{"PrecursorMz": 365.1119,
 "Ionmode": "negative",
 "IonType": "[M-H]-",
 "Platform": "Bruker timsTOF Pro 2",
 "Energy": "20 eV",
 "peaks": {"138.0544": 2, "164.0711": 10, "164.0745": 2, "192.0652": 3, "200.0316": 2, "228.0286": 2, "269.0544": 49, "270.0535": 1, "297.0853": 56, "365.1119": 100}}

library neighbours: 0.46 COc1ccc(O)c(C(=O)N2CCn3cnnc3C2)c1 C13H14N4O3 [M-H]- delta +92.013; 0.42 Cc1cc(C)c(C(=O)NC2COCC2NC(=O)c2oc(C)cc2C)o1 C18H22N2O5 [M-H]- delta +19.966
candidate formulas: C18H17F3N2O3 (+0.1 ppm), C14H22O11 (+8.1 ppm), C13H15F5N6O (-9.8 ppm); 118 CHNOPSFCl formulas within 10 ppm
formula: C18H17F3N2O3
rdbe: 10
groups: amide; benzene ring; pyrrolidine; furan; trifluoromethyl
smiles: C(=O)(c1ccco1)N1CCCC1C(=O)NCc1cccc(C(F)(F)F)c1
